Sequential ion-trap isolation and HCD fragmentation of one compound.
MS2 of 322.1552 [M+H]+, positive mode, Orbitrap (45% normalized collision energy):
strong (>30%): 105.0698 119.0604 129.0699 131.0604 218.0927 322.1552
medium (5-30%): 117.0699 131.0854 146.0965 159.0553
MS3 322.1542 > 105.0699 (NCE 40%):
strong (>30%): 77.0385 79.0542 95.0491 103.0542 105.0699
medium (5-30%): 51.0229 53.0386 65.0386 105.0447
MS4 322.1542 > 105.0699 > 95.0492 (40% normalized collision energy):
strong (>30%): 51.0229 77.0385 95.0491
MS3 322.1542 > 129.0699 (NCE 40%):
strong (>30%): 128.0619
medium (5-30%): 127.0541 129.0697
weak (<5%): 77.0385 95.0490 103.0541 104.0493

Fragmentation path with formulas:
C19H20N3O2+ -(C11H11N3O2)-> C8H9+
C19H20N3O2+ -(C9H11N3O2)-> C10H9+
Formula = C19H19N3O2
Smiles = O=C(Cn1cnc2ccccc21)NCC1Cc2ccccc2CO1
